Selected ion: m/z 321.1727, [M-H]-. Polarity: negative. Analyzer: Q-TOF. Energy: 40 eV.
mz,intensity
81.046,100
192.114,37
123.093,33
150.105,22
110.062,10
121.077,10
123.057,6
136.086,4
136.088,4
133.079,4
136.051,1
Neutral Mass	322.1794
Fragments	192.114 C10H14N3O-; 150.105 C8H12N3-; 136.088 C7H10N3-; 133.079 C8H9N2-; 123.093 C7H11N2-; 121.077 C7H9N2-; 110.062 C6H8NO-; 81.046 C4H5N2-
Formula	C19H22N4O
Smiles	Cn1cc(C2CCCN2C(=O)CCc2c[nH]c3ccccc23)cn1
